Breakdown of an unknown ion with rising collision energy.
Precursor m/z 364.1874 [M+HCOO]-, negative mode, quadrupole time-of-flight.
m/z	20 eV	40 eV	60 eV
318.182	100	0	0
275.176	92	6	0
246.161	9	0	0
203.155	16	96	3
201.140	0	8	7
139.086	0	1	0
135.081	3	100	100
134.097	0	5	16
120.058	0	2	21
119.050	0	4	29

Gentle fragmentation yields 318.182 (C17H24N3O3-) as the main ion, while stronger fragmentation makes 135.081 (C9H11O-) the main ion.
Propose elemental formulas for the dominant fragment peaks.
318.182 C17H24N3O3-; 275.176 C16H23N2O2-; 203.155 C13H19N2-; 135.081 C9H11O-; 134.097 C9H12N-; 120.058 C6H6N3-; 119.050 C8H7O-
Suggest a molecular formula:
C17H25N3O3
Inferred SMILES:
CC(Oc1cccc(C(C)C)c1)C(=O)NC1CCN(C(N)=O)C1
